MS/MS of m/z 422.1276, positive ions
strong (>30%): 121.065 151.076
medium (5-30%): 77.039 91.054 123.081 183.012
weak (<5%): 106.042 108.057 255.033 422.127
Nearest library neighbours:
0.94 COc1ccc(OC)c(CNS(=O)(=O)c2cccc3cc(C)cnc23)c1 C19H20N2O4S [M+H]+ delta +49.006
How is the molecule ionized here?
[M+H]+
What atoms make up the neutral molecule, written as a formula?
C20H23NO7S
Which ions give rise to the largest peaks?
151.076 C9H11O2+; 121.065 C8H9O+; 91.054 C7H7+
Which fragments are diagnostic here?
91.054 = benzyl/tropylium, 77.039 = phenyl
Does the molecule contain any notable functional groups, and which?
amide; sulfone; methoxy; benzene ring
Structure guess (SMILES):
COc1ccc(OC)c(CNC(=O)CCS(=O)(=O)c2ccc3c(c2)OCCO3)c1
Library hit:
3-(2,3-dihydro-1,4-benzodioxine-6-sulfonyl)-N-[(2,5-dimethoxyphenyl)methyl]propanamide
Which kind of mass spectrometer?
Bruker timsTOF Pro 2
CE:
stepped 20/40/60 eV
CCS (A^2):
202.6
